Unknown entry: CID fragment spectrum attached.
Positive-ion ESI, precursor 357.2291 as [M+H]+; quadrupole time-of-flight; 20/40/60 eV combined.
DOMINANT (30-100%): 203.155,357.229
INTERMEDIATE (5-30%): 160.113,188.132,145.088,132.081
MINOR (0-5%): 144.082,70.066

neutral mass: 356.2212
precursor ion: C20H29N4O2+
fragments: 203.155 C13H19N2+; 188.132 C12H16N2+; 160.113 C11H14N+; 145.088 C10H11N+; 144.082 C10H10N+; 132.081 C9H10N+
formula: C20H28N4O2
rdbe: 9
groups: tertiary amine, aniline nitrogen, benzene ring, piperazine
smiles: Cc1cccc(N2CCN(Cc3nnc(C4CCCOC4)o3)CC2)c1C
